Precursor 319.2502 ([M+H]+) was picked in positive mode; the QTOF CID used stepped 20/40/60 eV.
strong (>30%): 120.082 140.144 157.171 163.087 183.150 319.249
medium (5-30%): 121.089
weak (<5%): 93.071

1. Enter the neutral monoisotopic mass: 318.2420
2. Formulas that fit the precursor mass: C15H31FN4O2 (-0.6 ppm), C18H30N4O (+3.0 ppm), C11H27FN10 (+7.9 ppm); 8 CHNOPSFCl formulas within 10 ppm
3. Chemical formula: C18H30N4O
4. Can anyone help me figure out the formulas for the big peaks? 163.087 C9H11N2O+, 157.171 C9H21N2+, 120.082 C8H10N+
5. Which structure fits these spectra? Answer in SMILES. Cc1cc(C)c(CNC(=O)NCC2N(C)CCCC2(C)C)cn1
